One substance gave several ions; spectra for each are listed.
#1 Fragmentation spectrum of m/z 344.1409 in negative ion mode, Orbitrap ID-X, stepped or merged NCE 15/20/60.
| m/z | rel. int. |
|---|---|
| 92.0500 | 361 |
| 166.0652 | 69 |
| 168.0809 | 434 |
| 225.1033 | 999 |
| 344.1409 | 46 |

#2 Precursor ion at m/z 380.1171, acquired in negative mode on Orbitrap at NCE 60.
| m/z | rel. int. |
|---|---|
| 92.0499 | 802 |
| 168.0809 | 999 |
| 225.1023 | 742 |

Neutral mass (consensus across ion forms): 345.1482 from 344.1409 as [M-H]-; 345.1477 from 380.1171 as [M+Cl]-
From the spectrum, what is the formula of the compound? C21H19N3O2
Peak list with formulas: from the [M+Cl]- precursor, 225.1023 C14H13N2O-; 92.0499 C6H6N-
Give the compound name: 3-[(anilinocarbonyl)amino]-N-methyl-N-phenylbenzamide
Suggested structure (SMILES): CN(C(=O)c1cccc(NC(=O)Nc2ccccc2)c1)c1ccccc1
